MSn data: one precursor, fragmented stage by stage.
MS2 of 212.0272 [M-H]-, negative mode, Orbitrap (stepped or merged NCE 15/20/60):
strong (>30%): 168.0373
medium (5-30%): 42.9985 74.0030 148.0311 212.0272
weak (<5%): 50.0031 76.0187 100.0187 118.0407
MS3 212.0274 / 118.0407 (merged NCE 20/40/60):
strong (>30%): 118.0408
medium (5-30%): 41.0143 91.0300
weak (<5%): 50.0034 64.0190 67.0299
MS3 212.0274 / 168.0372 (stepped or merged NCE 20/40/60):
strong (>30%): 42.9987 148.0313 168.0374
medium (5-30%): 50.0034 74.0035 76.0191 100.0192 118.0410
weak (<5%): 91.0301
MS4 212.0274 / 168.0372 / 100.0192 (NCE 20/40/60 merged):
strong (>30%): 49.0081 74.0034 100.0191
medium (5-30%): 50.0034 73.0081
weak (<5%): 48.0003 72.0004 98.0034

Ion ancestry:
C8H4F2N3O2-, minus C2F2O2 gives C6H4N3-
C8H4F2N3O2-, minus CO2 gives C7H4F2N3-
1. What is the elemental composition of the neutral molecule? C8H5F2N3O2
2. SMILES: O=C(O)c1ccc2nnc(C(F)F)n2c1
